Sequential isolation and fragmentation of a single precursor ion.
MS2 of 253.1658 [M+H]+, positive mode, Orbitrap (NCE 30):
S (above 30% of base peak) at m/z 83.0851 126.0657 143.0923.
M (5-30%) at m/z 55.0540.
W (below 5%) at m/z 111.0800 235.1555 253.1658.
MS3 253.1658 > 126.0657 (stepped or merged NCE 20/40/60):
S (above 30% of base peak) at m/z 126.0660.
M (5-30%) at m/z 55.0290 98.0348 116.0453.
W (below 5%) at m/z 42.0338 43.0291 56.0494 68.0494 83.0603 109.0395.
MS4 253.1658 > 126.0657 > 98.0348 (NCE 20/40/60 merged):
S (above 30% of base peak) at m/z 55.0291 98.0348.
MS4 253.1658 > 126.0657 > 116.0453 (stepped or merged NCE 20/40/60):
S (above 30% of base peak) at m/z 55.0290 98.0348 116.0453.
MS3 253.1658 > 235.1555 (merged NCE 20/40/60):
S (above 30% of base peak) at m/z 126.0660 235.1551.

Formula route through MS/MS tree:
C12H21N4O2+ -(C7H13NO)-> C5H8N3O+ -(C2H4)-> C3H4N3O+
C12H21N4O2+ -(H2O)-> C12H19N4O+
Formula	C12H20N4O2
Smiles	C1CCC(C(=O)NCCCc2n[nH]c(=O)[nH]2)CC1
Name	N-[3-(5-oxo-2,5-dihydro-1H-1,2,4-triazol-3-yl)propyl]cyclohexanecarboxamide
